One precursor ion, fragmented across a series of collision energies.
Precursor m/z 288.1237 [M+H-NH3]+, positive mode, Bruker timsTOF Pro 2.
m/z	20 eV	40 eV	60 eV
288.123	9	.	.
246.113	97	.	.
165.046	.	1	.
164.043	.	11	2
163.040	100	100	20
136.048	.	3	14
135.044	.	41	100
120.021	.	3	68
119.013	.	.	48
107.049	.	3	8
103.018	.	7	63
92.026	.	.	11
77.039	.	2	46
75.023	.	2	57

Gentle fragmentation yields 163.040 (C9H7O3+) as the main ion, while stronger fragmentation makes 135.044 (C8H7O2+) the main ion.
Fragments	246.113 C14H16NO3+, 163.040 C9H7O3+, 135.044 C8H7O2+, 120.021 C7H4O2+, 119.013 C7H3O2+, 103.018 C7H3O+, 92.026 C6H4O+, 77.039 C6H5+
Formula	C16H20N2O4
Smiles	COC(=O)c1cccc(C(=O)N2CCCCC2CC(N)=O)c1
